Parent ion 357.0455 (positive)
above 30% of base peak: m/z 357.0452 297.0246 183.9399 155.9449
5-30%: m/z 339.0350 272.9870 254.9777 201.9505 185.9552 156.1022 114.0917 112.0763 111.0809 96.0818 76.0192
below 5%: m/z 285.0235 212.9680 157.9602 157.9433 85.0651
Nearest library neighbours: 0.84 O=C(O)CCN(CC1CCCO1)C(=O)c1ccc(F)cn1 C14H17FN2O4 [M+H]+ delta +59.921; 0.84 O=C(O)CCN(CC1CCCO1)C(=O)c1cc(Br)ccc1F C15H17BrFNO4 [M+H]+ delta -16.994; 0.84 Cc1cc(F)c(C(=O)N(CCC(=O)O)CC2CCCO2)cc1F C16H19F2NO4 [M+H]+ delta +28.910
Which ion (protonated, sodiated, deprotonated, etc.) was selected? [M+H]+
Formula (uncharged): C14H17BrN2O4
Putative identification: 3-[1-(5-bromopyridin-3-yl)-N-[(oxolan-2-yl)methyl]formamido]propanoic acid
Candidate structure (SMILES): O=C(O)CCN(CC1CCCO1)C(=O)c1cncc(Br)c1
MS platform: Bruker timsTOF Pro 2
CE: 20/40/60 eV combined
CCS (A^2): 174.7
